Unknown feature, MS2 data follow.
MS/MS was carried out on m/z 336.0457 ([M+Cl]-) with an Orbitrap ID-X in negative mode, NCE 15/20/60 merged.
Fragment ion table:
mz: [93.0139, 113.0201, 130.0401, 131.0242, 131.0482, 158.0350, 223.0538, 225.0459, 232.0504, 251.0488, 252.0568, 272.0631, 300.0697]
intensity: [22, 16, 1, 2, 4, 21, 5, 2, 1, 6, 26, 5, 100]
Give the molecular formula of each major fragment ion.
300.0697 C14H8F2N5O-, 113.0201 C6H3F2-, 93.0139 C6H2F-
Based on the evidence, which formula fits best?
C14H9F2N5O
Ring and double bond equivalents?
12
Which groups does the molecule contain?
amide, benzene ring, aryl fluoride
Can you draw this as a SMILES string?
O=C(Nc1ccc(-n2cnnn2)cc1)c1ccc(F)cc1F
